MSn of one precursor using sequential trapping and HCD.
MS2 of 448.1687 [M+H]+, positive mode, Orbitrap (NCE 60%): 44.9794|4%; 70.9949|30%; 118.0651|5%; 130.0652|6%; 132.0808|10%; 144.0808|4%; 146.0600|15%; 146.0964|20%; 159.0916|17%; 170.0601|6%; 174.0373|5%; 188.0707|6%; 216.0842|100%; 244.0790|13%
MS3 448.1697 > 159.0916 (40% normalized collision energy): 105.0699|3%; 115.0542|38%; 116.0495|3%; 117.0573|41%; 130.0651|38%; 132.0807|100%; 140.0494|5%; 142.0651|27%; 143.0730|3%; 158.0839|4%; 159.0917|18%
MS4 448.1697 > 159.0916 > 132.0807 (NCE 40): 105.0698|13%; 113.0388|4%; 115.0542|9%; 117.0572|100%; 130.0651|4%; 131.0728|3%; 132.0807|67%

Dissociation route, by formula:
C25H26N3O3S+ -(C15H15NO3S)-> C10H11N2+ -(CHN)-> C9H10N+
formula: C25H25N3O3S
smiles: CC(C)c1ccc(-c2nc(CC(=O)NC(Cc3c[nH]c4ccccc34)C(=O)O)cs2)cc1
